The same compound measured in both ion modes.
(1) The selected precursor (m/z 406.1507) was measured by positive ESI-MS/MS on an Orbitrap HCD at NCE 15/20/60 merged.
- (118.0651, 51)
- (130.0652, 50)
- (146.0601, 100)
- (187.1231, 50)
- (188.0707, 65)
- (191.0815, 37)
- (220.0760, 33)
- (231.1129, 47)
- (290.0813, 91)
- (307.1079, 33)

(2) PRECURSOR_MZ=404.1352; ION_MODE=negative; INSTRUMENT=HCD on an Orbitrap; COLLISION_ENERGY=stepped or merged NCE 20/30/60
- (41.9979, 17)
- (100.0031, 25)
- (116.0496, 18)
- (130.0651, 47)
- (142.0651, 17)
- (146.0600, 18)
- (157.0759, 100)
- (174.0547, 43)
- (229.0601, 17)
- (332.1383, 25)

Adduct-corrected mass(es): 405.1434 from 406.1507 as [M+H]+; 405.1425 from 404.1352 as [M-H]-.
formula	C21H19N5O4
fragments	from the [M-H]- precursor, 157.0759 C10H9N2-, 130.0651 C9H8N-, 116.0496 C8H6N-, 100.0031 C3H2NO3-, 41.9979 CNO-
smiles	CC(C(=O)NC(Cc1c[nH]c2ccccc12)C(=O)O)n1nnc2ccccc2c1=O
